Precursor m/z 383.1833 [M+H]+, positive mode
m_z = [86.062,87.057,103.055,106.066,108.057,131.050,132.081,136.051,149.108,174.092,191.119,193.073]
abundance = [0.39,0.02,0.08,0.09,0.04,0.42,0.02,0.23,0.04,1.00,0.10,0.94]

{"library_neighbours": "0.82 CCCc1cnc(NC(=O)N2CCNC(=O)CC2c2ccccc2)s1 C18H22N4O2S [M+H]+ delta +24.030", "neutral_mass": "382.1753", "formula": "C19H22N6O3", "fragments": "193.073 C8H9N4O2+; 191.119 C11H15N2O+; 174.092 C11H12NO+; 131.050 C9H7O+; 86.062 C4H8NO+", "rdbe": "12", "smiles": "Cn1c(=O)c2nc(CN3CCNC(=O)CC3c3ccccc3)[nH]c2n(C)c1=O", "instrument": "Bruker timsTOF Pro 2", "collision_energy": "40 eV", "ccs": "184.8"}
